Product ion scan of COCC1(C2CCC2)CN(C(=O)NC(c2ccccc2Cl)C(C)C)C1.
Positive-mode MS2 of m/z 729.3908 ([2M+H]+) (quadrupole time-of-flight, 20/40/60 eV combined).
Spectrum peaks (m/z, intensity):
95.086: 2 (C7H11+)
124.112: 2 (C8H14N+)
125.016: 6 (C7H6Cl+)
156.139: 54 (C9H18NO+)
182.118: 3 (C10H16NO2+)
199.145: 6 (C10H19N2O2+)
365.199: 100 (C20H30ClN2O2+)
